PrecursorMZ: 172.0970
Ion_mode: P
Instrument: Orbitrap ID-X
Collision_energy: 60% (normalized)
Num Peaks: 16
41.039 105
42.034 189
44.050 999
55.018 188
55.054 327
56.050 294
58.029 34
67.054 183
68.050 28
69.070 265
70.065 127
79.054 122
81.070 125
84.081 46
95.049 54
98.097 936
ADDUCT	[M+H]+
FORMULA	C8H13NO3
SMILES	N1(CC(=O)O)CCCCCC1=O
